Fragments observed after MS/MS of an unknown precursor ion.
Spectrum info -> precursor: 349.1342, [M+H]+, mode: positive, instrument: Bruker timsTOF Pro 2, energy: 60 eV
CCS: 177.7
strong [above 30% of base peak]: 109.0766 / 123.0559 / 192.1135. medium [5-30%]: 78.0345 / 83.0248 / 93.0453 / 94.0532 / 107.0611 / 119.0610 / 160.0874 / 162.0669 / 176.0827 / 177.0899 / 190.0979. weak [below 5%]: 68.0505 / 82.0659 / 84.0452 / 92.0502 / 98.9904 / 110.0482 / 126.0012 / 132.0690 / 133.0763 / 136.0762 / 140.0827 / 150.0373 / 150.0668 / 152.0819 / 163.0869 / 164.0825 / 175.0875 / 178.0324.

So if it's [M+H]+, the molecule itself is 349.1342 - 1.0073 = 348.1269 Da.
Exam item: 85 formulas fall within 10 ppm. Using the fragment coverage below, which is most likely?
C11H15F3N8O2 -0.2 ppm, 100%
C13H21FN4O4S +0.5 ppm, 100%
C14H25N2O4PS -1.0 ppm, 100%
C16H20N4O3S +3.8 ppm, 100%
Coverage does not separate C16H20N4O3S from C11H15F3N8O2; the formula is C16H20N4O3S (+3.8 ppm, RDBE 9).
Product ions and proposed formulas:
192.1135 C10H14N3O+, loss of C6H7NO2S
160.0874 C9H10N3+, loss of C7H11NO3S
123.0559 C6H7N2O+, loss of C10H14N2O2S
119.0610 C7H7N2+, loss of C9H14N2O3S
78.0345 C5H4N+, loss of C11H17N3O3S
Which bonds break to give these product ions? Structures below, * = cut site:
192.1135 *C1CCCN1c1nc(C)cc(OC)n1
160.0874 *c1cc(C)nc(N2CCCC2*)n1
123.0559 *c1nc(C)cc(OC)n1
Final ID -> COC(=O)c1nc(C2CCCN2c2nc(C)cc(OC)n2)sc1C | C16H20N4O3S
WARNING: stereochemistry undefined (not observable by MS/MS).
